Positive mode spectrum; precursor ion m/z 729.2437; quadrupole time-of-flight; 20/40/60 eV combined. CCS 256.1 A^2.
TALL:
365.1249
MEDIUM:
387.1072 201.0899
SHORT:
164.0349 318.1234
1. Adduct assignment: [2M+H]+
2. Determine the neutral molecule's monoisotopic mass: 364.1172
3. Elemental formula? C19H16N4O4
4. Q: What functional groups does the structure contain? amide; nitro; benzene ring; pyrimidine
5. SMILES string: Cc1cc(=O)[nH]c(-c2cccc(NC(=O)c3cccc(C)c3[N+](=O)[O-])c2)n1
